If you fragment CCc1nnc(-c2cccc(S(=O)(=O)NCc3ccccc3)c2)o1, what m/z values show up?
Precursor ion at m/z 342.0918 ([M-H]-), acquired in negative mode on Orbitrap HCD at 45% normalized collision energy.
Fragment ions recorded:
strong (>30%): 64.9698 [HO2S-] 271.0541 207.0921 102.0344 173.0714 [C10H9N2O-]
medium (5-30%): 165.9962 [C7H4NO2S-] 63.9619 [O2S-]
weak (<5%): 237.0332 [C10H9N2O3S-] 148.9934 [C7H3NOS-] 342.0912 [C17H16N3O3S-] 118.0294 117.0453 [C7H5N2-] 168.0119 [C7H6NO2S-] 170.0275 [C7H8NO2S-] 146.0241 278.1295
